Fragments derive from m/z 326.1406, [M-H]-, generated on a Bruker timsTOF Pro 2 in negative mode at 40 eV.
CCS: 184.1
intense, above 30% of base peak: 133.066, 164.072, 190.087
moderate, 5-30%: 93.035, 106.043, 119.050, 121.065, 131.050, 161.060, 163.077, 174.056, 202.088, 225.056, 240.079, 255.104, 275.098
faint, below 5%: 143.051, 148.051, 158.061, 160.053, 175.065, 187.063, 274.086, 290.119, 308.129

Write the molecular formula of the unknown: C19H21NO4. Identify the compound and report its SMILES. COc1cc(C(=O)NC2(CO)COc3ccccc3C2)ccc1C.
